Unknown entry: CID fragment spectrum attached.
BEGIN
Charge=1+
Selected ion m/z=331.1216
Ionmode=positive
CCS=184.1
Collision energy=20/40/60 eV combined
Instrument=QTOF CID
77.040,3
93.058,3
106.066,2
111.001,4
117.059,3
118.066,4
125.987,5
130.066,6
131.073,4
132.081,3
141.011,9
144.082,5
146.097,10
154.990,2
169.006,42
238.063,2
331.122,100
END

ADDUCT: [M+H]+
FORMULA: C18H19ClN2O2
SMILES: COc1cc(C(=O)N2CCC(Cc3ccncc3)C2)ccc1Cl
